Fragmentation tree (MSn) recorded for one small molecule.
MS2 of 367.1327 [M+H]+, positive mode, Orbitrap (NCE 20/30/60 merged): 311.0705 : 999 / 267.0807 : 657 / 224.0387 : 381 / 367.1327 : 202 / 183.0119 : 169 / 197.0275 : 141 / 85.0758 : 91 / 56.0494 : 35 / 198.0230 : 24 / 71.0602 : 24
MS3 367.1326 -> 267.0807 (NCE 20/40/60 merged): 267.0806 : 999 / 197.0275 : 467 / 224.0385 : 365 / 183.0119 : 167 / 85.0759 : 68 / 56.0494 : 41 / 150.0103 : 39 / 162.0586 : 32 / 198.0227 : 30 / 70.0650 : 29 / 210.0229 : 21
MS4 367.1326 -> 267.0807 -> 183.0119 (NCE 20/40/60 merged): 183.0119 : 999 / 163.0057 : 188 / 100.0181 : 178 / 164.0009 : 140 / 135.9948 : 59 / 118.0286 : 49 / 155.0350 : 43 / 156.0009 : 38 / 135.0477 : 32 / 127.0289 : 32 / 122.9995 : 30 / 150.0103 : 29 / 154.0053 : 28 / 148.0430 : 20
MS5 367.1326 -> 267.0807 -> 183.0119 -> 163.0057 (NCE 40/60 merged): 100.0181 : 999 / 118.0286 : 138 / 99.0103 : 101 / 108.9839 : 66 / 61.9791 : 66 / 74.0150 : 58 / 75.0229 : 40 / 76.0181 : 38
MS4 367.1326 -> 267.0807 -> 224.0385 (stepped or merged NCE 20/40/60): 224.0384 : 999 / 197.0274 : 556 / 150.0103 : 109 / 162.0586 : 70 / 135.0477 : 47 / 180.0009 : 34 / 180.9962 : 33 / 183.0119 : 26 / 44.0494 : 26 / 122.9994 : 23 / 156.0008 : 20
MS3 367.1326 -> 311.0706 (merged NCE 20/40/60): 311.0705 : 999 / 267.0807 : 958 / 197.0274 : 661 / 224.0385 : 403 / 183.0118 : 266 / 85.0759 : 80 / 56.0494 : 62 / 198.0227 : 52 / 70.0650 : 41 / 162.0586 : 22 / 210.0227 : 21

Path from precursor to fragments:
C17H21ClFN4O2+ -(C5H8O2)-> C12H13ClFN4+ -(C4H8N2)-> C8H5ClFN2+ -(FH)-> C8H4ClN2+
C17H21ClFN4O2+ -(C5H8O2)-> C12H13ClFN4+ -(C2H5N)-> C10H8ClFN3+
C17H21ClFN4O2+ -(C4H8)-> C13H13ClFN4O2+
Q: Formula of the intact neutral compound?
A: C17H20ClFN4O2
Q: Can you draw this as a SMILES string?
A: CC(C)(C)OC(=O)N1CCN(c2ncnc3c(F)cc(Cl)cc23)CC1
